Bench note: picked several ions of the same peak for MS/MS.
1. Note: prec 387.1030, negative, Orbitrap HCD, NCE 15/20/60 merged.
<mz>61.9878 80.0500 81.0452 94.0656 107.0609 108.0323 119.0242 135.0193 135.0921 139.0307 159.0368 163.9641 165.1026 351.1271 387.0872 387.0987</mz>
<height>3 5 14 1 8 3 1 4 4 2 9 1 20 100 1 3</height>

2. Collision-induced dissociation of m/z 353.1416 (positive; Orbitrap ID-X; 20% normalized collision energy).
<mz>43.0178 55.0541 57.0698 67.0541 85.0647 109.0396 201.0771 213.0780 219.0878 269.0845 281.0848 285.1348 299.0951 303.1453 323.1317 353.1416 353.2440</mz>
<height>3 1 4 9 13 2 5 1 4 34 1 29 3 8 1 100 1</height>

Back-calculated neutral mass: 352.1336 from 387.1030 as [M+Cl]-, 352.1343 from 353.1416 as [M+H]+.
Formula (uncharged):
C16H18F2N4O3
Formula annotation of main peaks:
from the [M+Cl]- precursor, 351.1271 C16H17F2N4O3-; 165.1026 C9H13N2O-; 107.0609 C6H7N2-; 81.0452 C4H5N2-; 80.0500 C5H6N-
What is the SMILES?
Cc1c(C(=O)Nc2ccc(OC(F)F)nc2)cnn1C1CCOCC1
Any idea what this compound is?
N-[6-(difluoromethoxy)pyridin-3-yl]-5-methyl-1-(oxan-4-yl)-1H-pyrazole-4-carboxamide
